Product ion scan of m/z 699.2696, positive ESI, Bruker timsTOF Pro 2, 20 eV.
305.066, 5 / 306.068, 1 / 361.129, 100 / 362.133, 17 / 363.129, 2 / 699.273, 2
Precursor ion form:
[2M+Na]+
Formula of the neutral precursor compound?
C17H23ClN2O3
Main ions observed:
305.066 C13H15ClN2NaO3+
Which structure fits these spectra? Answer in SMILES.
Cn1cc(Cl)cc1C(=O)N1C2CCC1C(C(=O)OC(C)(C)C)C2
Name:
tert-butyl 7-(4-chloro-1-methyl-1H-pyrrole-2-carbonyl)-7-azabicyclo[2.2.1]heptane-2-carboxylate
